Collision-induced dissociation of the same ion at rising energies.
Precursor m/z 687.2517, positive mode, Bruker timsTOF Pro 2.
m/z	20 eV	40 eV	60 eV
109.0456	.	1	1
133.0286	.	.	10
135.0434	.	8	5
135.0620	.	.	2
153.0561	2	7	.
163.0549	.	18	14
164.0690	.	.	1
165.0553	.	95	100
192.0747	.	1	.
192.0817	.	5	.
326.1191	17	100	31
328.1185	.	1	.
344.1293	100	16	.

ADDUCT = [2M+H]+
FORMULA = C19H18FNO4
SMILES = COc1ccc(CNC(=O)C2CC2c2ccc(F)cc2)cc1C(=O)O
